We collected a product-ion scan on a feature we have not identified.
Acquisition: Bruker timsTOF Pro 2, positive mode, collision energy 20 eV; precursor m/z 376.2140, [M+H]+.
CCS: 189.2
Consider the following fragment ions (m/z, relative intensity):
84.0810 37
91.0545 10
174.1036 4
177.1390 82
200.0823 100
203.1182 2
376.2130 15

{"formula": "C22H25N5O", "smiles": "O=C(Nc1ccn(Cc2ccccc2)n1)N1CCCC(Nc2ccccc2)C1"}
